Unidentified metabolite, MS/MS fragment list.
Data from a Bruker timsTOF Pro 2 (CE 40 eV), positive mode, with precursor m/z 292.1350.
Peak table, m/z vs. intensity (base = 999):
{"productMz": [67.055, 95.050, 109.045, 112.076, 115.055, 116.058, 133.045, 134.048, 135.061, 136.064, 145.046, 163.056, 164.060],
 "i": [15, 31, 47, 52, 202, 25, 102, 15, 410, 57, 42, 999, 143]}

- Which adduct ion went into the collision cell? [M+H]+
- Anyone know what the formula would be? C16H18FNO3
- Structure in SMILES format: CC(NC(=O)C1CC(C)(O)C1)c1cc2cc(F)ccc2o1
